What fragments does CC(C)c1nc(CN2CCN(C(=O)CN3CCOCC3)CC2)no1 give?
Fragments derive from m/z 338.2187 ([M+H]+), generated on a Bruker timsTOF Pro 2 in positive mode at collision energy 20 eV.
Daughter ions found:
98.061 | 8 C5H8NO+; 100.076 | 80 C5H10NO+; 226.155 | 39 C11H20N3O2+
338.219 | 100 C16H28N5O3+
CCS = 189.9
